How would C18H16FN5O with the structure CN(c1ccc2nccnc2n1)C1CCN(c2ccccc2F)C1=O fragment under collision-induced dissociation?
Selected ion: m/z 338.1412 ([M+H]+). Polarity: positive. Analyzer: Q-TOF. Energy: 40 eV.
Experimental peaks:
227.0931 = 2 (C12H11N4O+)
199.0986 = 24
187.0982 = 100 (C10H11N4+)
184.0749 = 3
161.0833 = 3
159.0680 = 2
150.0718 = 3 (C9H9FN+)
146.0720 = 41
124.0564 = 53 (C7H7FN+)
122.0403 = 2 (C7H5FN+)
77.0392 = 2
